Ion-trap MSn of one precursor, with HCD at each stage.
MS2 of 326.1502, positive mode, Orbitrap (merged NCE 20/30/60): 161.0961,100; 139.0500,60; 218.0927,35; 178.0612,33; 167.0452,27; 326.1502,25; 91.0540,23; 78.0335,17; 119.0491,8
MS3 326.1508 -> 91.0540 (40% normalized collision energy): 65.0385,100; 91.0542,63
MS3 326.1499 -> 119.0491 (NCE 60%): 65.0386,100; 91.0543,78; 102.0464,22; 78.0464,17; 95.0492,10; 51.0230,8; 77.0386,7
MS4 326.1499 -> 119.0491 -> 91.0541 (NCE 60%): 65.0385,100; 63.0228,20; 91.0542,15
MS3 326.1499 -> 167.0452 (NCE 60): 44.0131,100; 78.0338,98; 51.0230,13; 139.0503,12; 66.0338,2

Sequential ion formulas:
C18H20N3O3+ -(C11H13N3O3)-> C7H7+
C18H20N3O3+ -(C10H13N3O2)-> C8H7O+ -(CO)-> C7H7+
- Adduct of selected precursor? [M+H]+
- Best-fit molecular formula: C18H19N3O3
- Predicted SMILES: O=C(c1ccc(C(N)=O)cn1)N1CCC(c2ccc(OC)cc2)C1
